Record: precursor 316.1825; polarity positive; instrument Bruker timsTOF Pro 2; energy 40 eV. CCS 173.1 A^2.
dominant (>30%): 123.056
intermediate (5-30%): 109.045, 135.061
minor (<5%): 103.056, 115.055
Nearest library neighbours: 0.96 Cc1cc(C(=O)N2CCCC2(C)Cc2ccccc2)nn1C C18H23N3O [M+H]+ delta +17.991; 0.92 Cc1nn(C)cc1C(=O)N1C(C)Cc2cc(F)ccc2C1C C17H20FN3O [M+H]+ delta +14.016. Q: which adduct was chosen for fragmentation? [M+H]+. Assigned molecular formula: C18H22FN3O. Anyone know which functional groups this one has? amide; benzene ring; pyrrolidine; pyrazole; aryl fluoride. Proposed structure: CCc1cc(C(=O)N2CCCC2(C)Cc2cccc(F)c2)[nH]n1. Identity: 3-ethyl-5-{2-[(3-fluorophenyl)methyl]-2-methylpyrrolidine-1-carbonyl}-1H-pyrazole.
